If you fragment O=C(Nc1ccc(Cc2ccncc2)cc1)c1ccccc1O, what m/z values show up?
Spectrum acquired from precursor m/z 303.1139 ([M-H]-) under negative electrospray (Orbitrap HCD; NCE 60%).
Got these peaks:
41.9980 2 | 93.0340 50 | 122.0605 11 | 183.0919 100 | 209.0713 2 | 303.1132 3
